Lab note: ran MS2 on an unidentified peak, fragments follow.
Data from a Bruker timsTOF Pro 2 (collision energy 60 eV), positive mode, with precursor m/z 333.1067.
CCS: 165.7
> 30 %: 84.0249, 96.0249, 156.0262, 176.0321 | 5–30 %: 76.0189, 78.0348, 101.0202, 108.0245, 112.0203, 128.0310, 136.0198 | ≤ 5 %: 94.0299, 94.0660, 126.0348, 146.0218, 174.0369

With [M+H]+ as the ion type, we get M = 333.1067 - 1.0073 = 332.0994.
Taking C14H15F3N2O4 from the 81 candidates at 10 ppm (+3.1 ppm error, RDBE 7).
Fragment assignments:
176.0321 C7H5F3NO+, loss of C7H11NO3
136.0198 C7H3FNO+, loss of C7H13F2NO3
128.0310 C6H4F2N+, loss of C8H12FNO4
Identified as O=C(O)C1CCN(C(=O)c2ncccc2OCC(F)(F)F)CC1 (molecular formula C14H15F3N2O4).
